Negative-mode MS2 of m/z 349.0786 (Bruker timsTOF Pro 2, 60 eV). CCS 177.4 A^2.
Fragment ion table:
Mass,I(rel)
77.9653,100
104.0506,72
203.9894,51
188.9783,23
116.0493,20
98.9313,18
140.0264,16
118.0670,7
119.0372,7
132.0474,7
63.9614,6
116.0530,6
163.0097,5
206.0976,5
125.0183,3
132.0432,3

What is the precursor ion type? [M-H]-. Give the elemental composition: C17H19ClN2O2S. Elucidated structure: Cc1ccc(Cl)c(S(=O)(=O)NC2CNCC2c2ccccc2)c1.
